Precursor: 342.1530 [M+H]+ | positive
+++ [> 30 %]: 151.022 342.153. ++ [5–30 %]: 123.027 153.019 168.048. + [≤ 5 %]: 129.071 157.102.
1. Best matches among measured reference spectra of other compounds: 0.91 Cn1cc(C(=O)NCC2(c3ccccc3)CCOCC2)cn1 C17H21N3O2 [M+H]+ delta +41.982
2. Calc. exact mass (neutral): 341.1449
3. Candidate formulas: C13H23N7S2 (+0.3 ppm), C20H23NO2S (+2.3 ppm), C17H19N5O3 (-9.0 ppm), C12H21F6NO3 (+9.3 ppm); 49 CHNOPSFCl formulas within 10 ppm
4. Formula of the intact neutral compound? C20H23NO2S
5. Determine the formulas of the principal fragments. 168.048 C8H10NOS+; 151.022 C8H7OS+; 123.027 C7H7S+
6. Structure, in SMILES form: C1COCCC1(CNC(=O)c1sccc1C1CC1)c1ccccc1
7. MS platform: Bruker timsTOF Pro 2
8. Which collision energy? 20 eV
9. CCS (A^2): 180.1
